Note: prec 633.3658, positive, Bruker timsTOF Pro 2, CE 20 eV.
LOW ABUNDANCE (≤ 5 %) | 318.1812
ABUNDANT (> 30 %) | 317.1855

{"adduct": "[2M+H]+", "formula": "C18H24N2O3"}
